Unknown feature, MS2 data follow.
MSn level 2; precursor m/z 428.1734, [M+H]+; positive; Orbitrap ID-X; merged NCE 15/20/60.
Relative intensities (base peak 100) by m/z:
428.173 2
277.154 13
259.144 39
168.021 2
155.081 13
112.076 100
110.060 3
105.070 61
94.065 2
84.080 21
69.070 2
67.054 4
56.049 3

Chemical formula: C23H26ClN3O3
Report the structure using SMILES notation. CC(NC(=O)C1CCN(C(=O)N2CCOc3ccc(Cl)cc32)CC1)c1ccccc1
Best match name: 1-(6-CHLORO-3,4-DIHYDRO-2H-1,4-BENZOXAZINE-4-CARBONYL)-N-(1-PHENYLETHYL)PIPERIDINE-4-CARBOXAMIDE
